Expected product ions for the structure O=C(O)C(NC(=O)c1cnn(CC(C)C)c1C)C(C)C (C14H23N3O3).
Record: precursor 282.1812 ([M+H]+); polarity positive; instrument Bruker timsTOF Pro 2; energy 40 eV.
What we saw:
109.0398	100 (C5H5N2O+)
180.1139	28 (C9H14N3O+)
83.0602	14 (C4H7N2+)
72.0808	10 (C4H10N+)
226.1188	8 (C10H16N3O3+)
163.0873	6 (C9H11N2O+)
122.0598	3
68.0127	2
98.0602	2 (C5H8NO+)
236.1745	2 (C13H22N3O+)
135.0921	2 (C8H11N2+)
165.1019	2 (C9H13N2O+)
CCS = 173.3
